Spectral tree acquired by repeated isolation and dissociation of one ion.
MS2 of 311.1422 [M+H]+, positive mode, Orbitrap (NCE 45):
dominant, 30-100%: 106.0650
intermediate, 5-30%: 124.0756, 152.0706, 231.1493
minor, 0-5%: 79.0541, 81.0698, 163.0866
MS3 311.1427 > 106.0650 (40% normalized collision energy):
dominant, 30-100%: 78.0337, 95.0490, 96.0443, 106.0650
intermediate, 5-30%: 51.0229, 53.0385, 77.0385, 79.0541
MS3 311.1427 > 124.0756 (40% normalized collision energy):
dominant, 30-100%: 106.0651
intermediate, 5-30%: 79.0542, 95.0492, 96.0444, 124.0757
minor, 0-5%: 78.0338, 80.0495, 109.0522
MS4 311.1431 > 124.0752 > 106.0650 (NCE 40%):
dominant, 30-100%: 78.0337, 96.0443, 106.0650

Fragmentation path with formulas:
C15H23N2O3S+ -(C8H15NO3S)-> C7H8N+
C15H23N2O3S+ -(C8H13NO2S)-> C7H10NO+ -(H2O)-> C7H8N+
Which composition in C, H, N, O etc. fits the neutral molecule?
C15H22N2O3S
What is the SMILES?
CCc1cccnc1C(=O)N1CCCC(S(C)(=O)=O)CC1
